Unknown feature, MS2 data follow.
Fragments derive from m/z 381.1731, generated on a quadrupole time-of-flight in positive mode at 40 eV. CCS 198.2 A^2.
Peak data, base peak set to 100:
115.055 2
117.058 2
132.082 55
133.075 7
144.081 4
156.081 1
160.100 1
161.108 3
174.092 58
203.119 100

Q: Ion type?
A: [M+H]+
Q: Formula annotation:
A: C21H21FN4O2
Q: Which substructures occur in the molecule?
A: amide, tertiary amine, benzene ring, aryl fluoride
Q: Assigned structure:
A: CC(=O)Nc1cccc2c1CCN(Cc1nc(-c3ccc(F)c(C)c3)no1)C2
Q: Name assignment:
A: N-(2-{[3-(4-fluoro-3-methylphenyl)-1,2,4-oxadiazol-5-yl]methyl}-1,2,3,4-tetrahydroisoquinolin-5-yl)acetamide
